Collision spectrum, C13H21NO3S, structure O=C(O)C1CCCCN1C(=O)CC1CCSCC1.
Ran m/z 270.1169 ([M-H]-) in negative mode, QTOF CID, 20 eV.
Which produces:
strong (>30%): 128.071 270.117
medium (5-30%): 180.139 226.128
CCS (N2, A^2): 165.7
